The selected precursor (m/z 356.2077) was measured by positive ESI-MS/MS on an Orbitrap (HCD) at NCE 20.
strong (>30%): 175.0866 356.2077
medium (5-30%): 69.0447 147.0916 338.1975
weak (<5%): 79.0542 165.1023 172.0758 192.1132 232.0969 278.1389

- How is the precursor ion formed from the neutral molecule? [M+H]+
- What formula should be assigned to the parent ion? C19H26N5O2+
- Composition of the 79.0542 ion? C6H7+
- Which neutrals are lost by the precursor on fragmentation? H2O (water) to 338.1975
- Which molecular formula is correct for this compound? C19H25N5O2
- SMILES: Cc1nc(C2CC2)nc(C)c1C(=O)NC1CC(Cn2cccn2)CC1O
